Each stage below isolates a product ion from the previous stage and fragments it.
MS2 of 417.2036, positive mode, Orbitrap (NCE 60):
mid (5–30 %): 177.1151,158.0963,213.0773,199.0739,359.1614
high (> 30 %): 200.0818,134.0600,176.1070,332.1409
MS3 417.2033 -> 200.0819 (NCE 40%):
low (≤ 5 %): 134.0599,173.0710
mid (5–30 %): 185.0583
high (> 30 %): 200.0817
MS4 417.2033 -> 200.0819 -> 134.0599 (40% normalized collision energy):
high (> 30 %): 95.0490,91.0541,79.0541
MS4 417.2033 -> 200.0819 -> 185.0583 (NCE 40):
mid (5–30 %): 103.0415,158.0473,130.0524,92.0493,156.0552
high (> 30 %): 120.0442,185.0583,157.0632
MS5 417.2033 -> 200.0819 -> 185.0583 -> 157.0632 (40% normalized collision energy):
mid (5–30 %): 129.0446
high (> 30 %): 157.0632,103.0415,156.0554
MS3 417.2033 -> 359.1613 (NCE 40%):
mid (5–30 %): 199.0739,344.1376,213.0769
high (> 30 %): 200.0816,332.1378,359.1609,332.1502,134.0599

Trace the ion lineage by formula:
C23H25N6O2+ -(C3H6O)-> C20H19N6O+
Q: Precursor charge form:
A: [M+H]+
Q: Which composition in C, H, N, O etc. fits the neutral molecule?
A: C23H24N6O2
Q: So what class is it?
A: Organoheterocyclic compounds > Piperidines > Phenylpiperidines
Q: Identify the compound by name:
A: XMD16-5
Q: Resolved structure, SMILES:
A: CN1c2ccccc2C(=O)Nc2cnc(Nc3ccc(N4CCC(O)CC4)cc3)nc21
